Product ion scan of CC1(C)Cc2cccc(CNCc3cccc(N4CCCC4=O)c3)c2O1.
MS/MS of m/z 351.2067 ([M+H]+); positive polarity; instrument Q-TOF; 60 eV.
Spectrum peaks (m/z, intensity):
DOMINANT [over 30%]: 91.055 [C7H7+], 119.050 [C8H7O+], 161.097 [C11H13O+]
INTERMEDIATE [5 to 30%]: 105.070 [C8H9+], 128.063 [C10H8+], 133.065 [C9H9O+], 133.102 [C10H13+], 146.073 [C10H10O+]
MINOR [up to 5%]: 77.039 [C6H5+], 79.055 [C6H7+], 103.055 [C8H7+], 143.087 [C11H11+]
